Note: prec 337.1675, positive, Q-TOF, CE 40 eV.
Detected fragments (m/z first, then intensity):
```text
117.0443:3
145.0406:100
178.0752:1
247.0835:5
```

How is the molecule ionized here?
[M+H]+
Give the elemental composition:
C19H20N4O2
Structural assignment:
CN(C)C(=O)C(Cc1ccccc1)NC(=O)c1cccc2cn[nH]c12
